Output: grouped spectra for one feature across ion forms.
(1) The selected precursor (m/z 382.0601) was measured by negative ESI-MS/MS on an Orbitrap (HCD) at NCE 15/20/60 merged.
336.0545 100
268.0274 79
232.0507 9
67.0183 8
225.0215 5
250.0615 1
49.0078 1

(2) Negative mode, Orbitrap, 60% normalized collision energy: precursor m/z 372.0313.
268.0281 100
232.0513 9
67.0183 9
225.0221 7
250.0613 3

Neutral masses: 337.0619 from 382.0601 as [M+HCOO]-; 337.0619 from 372.0313 as [M+Cl]-.
formula	C18H12ClN3O2
fragments	from the [M+Cl]- precursor, 268.0281 C14H7ClN3O-, 232.0513 C14H6N3O-, 225.0221 C13H6ClN2-, 67.0183 C4H3O-
smiles	O=C(Nc1ccc(Cl)c(-c2nc3ccccc3[nH]2)c1)c1ccco1
